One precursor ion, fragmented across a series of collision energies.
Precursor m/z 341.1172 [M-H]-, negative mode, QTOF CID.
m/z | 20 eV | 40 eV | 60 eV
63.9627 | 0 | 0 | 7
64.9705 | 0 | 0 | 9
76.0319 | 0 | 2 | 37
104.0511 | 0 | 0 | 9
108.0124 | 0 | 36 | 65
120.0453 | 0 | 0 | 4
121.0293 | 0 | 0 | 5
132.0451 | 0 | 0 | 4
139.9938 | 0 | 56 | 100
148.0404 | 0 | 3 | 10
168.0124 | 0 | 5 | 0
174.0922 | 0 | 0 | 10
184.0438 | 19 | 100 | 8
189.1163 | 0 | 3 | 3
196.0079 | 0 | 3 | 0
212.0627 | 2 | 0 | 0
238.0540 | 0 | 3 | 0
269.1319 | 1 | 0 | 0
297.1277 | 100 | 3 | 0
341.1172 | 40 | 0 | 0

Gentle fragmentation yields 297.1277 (C14H21N2O3S-) as the main ion, while stronger fragmentation makes 139.9938 (C6H4O2S-) the main ion.
What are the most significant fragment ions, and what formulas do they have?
297.1277 C14H21N2O3S-; 184.0438 C8H10NO2S-; 174.0922 C11H12NO-; 148.0404 C8H6NO2-; 139.9938 C6H4O2S-; 108.0124 C2H6NO2S-; 76.0319 C6H4-
Which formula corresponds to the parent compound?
C15H22N2O5S
What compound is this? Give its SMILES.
CN(C)S(=O)(=O)c1ccc(C(=O)NC(C(=O)O)C(C)(C)C)cc1
